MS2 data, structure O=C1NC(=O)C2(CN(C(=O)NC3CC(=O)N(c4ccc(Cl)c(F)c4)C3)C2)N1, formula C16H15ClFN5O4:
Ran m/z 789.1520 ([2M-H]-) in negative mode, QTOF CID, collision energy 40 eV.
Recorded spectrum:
111.018  0.05 [C4H3N2O2-] / 111.021  0.06 / 111.025  0.02 / 140.047  1.00 [C5H6N3O2-]
Collision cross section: 266.5
